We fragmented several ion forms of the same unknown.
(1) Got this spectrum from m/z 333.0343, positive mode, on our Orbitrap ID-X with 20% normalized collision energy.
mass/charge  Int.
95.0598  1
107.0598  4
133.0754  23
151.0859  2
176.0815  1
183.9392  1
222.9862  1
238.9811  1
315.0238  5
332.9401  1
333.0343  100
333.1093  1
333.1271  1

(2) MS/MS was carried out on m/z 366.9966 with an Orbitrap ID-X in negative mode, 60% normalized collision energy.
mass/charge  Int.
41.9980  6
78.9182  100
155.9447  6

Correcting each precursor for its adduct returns 332.0270 from 333.0343 as [M+H]+, 332.0272 from 366.9966 as [M+Cl]-.
formula: C14H13BrN4O
fragments: from the [M+Cl]- precursor, 155.9447 C5H3BrN-, 78.9182 Br-, 41.9980 CNO-
smiles: O=C(NC1CN(c2ccccn2)C1)c1cncc(Br)c1
